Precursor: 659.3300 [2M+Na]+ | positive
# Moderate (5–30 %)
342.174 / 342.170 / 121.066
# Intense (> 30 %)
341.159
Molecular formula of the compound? C16H22N4O3
Ion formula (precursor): C32H44N8NaO6+
Index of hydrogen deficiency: 8
Tentative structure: C1(=O)CN(C(=O)C2CCCOC2c2ccnn2C)CN1C1CC1
MS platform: Bruker timsTOF Pro 2
Energy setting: 40 eV
CCS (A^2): 250.2
